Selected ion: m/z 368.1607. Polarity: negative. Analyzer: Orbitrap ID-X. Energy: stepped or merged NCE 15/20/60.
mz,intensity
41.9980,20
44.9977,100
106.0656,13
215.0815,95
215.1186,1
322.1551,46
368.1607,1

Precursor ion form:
[M+HCOO]-
Formula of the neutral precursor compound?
C19H21N3O2
Connectivity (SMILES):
Cc1ccccc1NC(=O)NCC(O)c1ccc2c(ccn2C)c1
